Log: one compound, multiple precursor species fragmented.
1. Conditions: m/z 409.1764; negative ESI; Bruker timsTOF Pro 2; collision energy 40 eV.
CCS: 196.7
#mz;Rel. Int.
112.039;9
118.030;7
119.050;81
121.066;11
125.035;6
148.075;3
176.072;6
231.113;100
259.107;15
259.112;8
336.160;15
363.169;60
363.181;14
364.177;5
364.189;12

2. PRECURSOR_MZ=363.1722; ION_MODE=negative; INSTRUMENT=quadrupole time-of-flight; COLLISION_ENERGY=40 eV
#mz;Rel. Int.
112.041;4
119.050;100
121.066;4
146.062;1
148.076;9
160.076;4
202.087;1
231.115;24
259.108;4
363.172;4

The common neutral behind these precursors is 364.1782 from 409.1764 as [M+HCOO]-, 364.1795 from 363.1722 as [M-H]-.
formula: C22H24N2O3
fragments: from the [M+HCOO]- precursor, 363.169 C22H23N2O3-, 336.160 C21H22NO3-, 259.107 C14H15N2O3-, 231.113 C13H15N2O2-, 119.050 C8H7O-
smiles: Cc1ccc(CN2C(=O)CCC2C(=O)N2CCc3cc(O)ccc3C2)cc1
